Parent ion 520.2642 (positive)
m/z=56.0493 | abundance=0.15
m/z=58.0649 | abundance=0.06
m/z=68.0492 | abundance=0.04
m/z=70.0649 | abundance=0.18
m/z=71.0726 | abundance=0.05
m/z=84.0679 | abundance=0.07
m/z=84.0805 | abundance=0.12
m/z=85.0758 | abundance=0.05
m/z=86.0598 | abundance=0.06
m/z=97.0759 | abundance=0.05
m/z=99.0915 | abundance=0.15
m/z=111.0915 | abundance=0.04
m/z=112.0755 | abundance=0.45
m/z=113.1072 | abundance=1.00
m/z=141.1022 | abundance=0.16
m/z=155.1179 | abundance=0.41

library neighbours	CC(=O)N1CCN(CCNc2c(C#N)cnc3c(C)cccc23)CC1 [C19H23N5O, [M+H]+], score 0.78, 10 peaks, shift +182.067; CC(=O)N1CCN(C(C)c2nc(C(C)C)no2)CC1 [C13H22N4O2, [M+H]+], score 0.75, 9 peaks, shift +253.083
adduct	[M+H]+
candidate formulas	C25H32F3N7O2 (-0.1 ppm), C21H44Cl2FN5O2S (-1.5 ppm), C19H42FN5O6S2 (+1.7 ppm), C17H39FN7O8P (-2.4 ppm), C18H37F3N7O5P (+4.5 ppm); 110 CHNOPSFCl formulas within 5 ppm
formula	C25H32F3N7O2
smiles	N1(C(C)=O)CCN(CCOc2ccc(C3CCN(C4=Nn5c(nnc5C(F)(F)F)CC4)CC3)cc2)CC1
instrument	Orbitrap ID-X
collision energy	NCE 60
